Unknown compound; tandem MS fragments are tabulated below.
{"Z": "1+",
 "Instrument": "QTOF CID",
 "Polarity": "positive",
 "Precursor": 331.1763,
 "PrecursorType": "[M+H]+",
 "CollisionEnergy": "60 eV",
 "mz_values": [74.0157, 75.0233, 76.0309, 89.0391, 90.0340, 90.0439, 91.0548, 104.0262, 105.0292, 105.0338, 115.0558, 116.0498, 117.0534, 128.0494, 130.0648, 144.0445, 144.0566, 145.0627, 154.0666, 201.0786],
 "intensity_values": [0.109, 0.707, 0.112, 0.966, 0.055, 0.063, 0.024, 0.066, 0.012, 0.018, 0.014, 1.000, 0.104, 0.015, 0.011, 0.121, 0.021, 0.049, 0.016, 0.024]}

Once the [M+H]+ adduct is accounted for, M = 331.1763 - 1.0073 = 330.1690 Da.
There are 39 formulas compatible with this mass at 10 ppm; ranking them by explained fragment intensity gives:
C17H22N4O3 -0.5 ppm, 100%
C13H18N10O +7.6 ppm, 98%
C11H23N8O2P +2.6 ppm, 96%
C10H19FN10O2 +4.2 ppm, 96%
Scoring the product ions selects C17H22N4O3 (mass error -0.5 ppm, RDBE 9).
Major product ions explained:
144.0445 C9H6NO+, loss of C8H17N3O2
116.0498 C8H6N+, loss of C9H17N3O3
89.0391 C7H5+, loss of C10H18N4O3
76.0309 C6H4+, loss of C11H19N4O3
75.0233 C6H3+, loss of C11H20N4O3
Fragmentation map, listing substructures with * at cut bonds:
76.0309 *c1cccc(*)c1
75.0233 *c1cccc(*)c1
Everything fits CC1(C)CN(C(=O)c2cccc(-n3ccnn3)c2)CC(COC)O1, a C17H22N4O3 molecule.
Isomers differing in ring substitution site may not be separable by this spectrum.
